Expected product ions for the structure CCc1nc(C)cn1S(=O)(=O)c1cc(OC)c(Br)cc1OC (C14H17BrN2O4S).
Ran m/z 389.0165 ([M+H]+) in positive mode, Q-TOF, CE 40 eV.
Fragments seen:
High: 78.0463; 108.0573 [C7H8O+]; 136.0522 [C8H8O2+] | Mid: 109.0760 [C6H9N2+]; 110.0842 [C6H10N2+]; 124.0520; 154.9499 [C6H4Br+]; 169.9364 [C6H3BrO+]; 184.9607 [C7H6BrO+]; 186.9755 [C7H8BrO+]; 202.9697 [C7H8BrO2+]; 230.9661
Ion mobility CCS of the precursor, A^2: 177.5
